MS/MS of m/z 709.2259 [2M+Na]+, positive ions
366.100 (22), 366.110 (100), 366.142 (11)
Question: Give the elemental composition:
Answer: C17H18ClN5O
Question: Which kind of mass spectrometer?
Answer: Bruker timsTOF Pro 2
Question: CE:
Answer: 20 eV
Question: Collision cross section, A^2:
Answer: 264.3
